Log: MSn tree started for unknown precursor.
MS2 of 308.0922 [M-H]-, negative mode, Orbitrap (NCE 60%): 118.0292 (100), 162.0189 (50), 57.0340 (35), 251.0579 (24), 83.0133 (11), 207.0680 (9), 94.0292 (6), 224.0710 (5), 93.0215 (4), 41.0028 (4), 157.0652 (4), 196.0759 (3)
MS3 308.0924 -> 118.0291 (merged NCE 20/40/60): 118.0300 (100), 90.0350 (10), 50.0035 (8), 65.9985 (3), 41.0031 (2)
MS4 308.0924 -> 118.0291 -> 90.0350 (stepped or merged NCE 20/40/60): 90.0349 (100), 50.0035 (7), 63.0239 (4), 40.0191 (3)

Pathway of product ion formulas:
C18H14NO4- -(C11H10O3)-> C7H4NO- -(CO)-> C6H4N-
Question: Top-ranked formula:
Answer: C18H15NO4
Question: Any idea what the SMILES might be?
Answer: CC(=O)CC(c1ccccc1)c1c(O)c2ncccc2oc1=O
